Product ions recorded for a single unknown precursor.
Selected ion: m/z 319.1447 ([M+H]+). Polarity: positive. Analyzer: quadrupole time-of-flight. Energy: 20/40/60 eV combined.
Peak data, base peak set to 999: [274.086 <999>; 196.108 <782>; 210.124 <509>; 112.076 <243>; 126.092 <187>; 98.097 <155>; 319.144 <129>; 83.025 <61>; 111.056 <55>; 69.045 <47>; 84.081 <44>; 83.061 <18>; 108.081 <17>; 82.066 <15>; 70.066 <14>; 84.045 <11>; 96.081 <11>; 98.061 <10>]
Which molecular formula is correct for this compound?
C12H22N4O4S
Compound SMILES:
Cc1noc(C2CN(CCS(=O)(=O)N(C)C)CC(C)O2)n1
